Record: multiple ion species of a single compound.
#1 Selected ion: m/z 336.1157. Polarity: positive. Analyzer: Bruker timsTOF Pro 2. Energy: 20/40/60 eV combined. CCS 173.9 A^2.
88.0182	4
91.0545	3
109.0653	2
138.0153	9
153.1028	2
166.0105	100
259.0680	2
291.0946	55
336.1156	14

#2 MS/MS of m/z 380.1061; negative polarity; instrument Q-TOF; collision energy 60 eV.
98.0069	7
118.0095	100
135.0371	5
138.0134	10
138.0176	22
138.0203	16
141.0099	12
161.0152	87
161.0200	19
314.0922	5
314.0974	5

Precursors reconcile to 335.1084 from 336.1157 as [M+H]+, 335.1079 from 380.1061 as [M+HCOO]-.
Which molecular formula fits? C16H15F2N3O3. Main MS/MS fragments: from the [M+HCOO]- precursor, 314.0922 C16H13FN3O3-; 161.0152 C8H2FN2O-; 141.0099 C8HN2O-; 138.0176 C7H2F2N-; 118.0095 C7HFN-. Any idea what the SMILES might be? N#Cc1cc(F)c(C(=O)N2CC3COCCC3(C(N)=O)C2)c(F)c1.
